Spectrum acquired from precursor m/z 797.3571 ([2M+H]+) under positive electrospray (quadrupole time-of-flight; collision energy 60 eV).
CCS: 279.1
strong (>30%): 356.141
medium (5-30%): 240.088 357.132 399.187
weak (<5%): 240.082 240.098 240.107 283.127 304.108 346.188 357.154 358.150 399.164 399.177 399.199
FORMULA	C24H22N4O2
FRAGMENTS	356.141 C22H18N3O2+
NAME	3-{[3-(2-{6-methyl-4-oxo-3H,4H,5H,6H,7H,8H-pyrido[4,3-d]pyrimidin-2-yl}ethenyl)phenoxy]methyl}benzonitrile
SMILES	CN1CCc2nc(C=Cc3cccc(OCc4cccc(C#N)c4)c3)[nH]c(=O)c2C1
